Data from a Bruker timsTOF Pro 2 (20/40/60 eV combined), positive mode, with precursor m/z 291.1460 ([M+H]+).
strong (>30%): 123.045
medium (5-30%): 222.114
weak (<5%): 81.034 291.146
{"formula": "C14H18N4O3", "fragments": "222.114 C12H16NO3+; 123.045 C7H7O2+; 81.034 C5H5O+", "rdbe": "8", "name": "4-(2,5-dimethylfuran-3-carbonyl)-2-[(1H-1,2,3-triazol-1-yl)methyl]morpholine", "smiles": "Cc1cc(C(=O)N2CCOC(Cn3ccnn3)C2)c(C)o1"}
